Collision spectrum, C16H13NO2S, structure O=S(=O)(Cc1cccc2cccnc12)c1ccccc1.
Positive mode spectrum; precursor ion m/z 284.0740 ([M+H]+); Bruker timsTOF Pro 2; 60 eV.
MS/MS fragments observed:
picco 89.0393: 5
picco 114.0469: 3
picco 115.0548: 46
picco 116.0514: 20
picco 140.0501: 4
picco 141.0577: 44
picco 142.0657: 100
